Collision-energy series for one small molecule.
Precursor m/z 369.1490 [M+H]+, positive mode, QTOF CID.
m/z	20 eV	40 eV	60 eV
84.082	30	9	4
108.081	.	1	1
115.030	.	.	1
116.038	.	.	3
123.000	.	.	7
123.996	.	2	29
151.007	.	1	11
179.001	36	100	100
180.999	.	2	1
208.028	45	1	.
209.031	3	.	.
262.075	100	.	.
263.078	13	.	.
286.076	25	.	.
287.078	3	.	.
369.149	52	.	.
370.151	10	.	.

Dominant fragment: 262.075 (C13H13ClN3O+) at low energy, 179.001 (C8H4ClN2O+) at high energy.
Q: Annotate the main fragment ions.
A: 262.075 C13H13ClN3O+, 208.028 C9H7ClN3O+, 179.001 C8H4ClN2O+, 151.007 C7H4ClN2+, 84.082 C5H10N+
Q: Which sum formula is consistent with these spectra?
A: C20H21ClN4O
Q: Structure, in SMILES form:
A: Cc1cccc(NC2CCN(C(=O)c3n[nH]c4ccc(Cl)cc34)CC2)c1
